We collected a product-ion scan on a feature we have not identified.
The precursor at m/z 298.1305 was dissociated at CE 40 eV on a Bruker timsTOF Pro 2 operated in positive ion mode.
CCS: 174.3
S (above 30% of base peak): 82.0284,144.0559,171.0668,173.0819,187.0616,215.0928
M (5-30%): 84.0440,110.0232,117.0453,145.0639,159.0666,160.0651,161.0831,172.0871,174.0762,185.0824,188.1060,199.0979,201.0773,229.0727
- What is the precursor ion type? [M+H]+
- Anyone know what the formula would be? C15H15N5O2
- Write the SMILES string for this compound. CCn1cnnc1-c1cccc(NC(=O)c2cc(C)no2)c1
